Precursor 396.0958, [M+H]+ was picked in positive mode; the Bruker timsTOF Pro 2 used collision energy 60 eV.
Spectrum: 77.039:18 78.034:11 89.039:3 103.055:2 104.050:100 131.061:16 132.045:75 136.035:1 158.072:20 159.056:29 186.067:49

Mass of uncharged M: 395.0875
Report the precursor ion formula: C19H18N5OS2+
For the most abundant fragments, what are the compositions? 186.067 C10H8N3O+; 158.072 C9H8N3+; 132.045 C8H6NO+; 104.050 C7H6N+; 77.039 C6H5+
How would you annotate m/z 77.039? C6H5+
Single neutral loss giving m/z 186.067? C9H10N2S2
Any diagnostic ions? 77.039 = phenyl
Assigned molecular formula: C19H17N5OS2
Unsaturation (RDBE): 14
functional_groups: amide; benzene ring; thiophene; thiazole
Identify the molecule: 2-methyl-N-[5-methyl-4-(5-methylthiophen-2-yl)-1,3-thiazol-2-yl]-4-(1H-1,2,4-triazol-1-yl)benzamide
Give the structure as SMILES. Cc1ccc(-c2nc(NC(=O)c3ccc(-n4cncn4)cc3C)sc2C)s1
